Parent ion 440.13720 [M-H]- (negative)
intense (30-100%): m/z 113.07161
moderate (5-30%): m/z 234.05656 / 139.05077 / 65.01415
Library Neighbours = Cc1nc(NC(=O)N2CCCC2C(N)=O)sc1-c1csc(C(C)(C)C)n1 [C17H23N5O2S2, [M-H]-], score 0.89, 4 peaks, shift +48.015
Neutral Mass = 441.1446
Candidate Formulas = C19H22F3N5O2S (-0.3 ppm), C15H28ClN5O6S (-0.9 ppm), C12H26ClF2N5O8 (+1.5 ppm), C13H25Cl2F4N7O (+2.5 ppm), C14H17F6N9O (-3.5 ppm); 109 CHNOPSFCl formulas within 5 ppm
Formula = C19H22F3N5O2S
Precursor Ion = C19H21F3N5O2S-
Fragments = 139.05077 C6H7N2O2-, 113.07161 C5H9N2O-, 65.01415 C3HN2-
Class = Amino acids, peptides, and analogues
Name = alpelisib
Smiles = Cc1nc(NC(=O)N2CCCC2C(N)=O)sc1-c1ccnc(C(C)(C)C(F)(F)F)c1
Instrument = Orbitrap ID-X
Collision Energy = NCE 60%
